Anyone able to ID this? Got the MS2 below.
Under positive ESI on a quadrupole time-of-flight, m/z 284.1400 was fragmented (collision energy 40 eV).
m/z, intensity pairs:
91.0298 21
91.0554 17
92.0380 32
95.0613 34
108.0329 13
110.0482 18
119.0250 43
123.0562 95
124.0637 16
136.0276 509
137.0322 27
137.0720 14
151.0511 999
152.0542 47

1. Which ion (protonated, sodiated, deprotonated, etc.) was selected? [M+H]+
2. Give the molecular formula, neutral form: C16H17N3O2
3. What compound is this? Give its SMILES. COc1ncccc1NC(=O)N1CCC1c1ccccc1
